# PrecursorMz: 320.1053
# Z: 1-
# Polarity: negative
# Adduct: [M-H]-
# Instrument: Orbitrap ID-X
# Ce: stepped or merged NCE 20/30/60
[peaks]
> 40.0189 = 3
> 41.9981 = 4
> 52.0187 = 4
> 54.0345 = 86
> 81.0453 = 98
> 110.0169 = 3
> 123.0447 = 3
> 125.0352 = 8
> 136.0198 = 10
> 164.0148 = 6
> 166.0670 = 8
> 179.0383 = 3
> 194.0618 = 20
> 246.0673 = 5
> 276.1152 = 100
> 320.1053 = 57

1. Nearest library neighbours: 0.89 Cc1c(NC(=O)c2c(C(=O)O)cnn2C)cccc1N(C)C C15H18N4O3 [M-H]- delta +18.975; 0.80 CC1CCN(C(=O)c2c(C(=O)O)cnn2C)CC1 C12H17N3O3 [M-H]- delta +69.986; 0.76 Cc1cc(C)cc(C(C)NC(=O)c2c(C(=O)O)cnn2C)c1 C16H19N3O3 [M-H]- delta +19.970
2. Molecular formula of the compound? C15H16FN3O4
3. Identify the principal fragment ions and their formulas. 276.1152 C14H15FN3O2-; 194.0618 C10H9FNO2-; 125.0352 C5H5N2O2-; 81.0453 C4H5N2-; 54.0345 C3H4N-
4. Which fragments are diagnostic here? 41.9981 = cyanate
5. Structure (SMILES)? COc1ccc(C(C)NC(=O)c2c(C(=O)O)cnn2C)cc1F
